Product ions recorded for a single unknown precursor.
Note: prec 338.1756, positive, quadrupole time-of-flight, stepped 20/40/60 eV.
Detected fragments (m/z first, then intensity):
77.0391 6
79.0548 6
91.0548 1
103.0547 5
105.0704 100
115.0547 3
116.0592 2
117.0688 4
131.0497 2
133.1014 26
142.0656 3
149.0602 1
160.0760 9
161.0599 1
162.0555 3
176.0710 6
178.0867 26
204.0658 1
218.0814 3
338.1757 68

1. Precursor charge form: [M+H]+
2. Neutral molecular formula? C21H23NO3
3. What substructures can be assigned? carboxylic acid; amide; benzene ring
4. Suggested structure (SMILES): Cc1ccc(CC(C)C(=O)N2CCc3ccc(C(=O)O)cc3C2)cc1
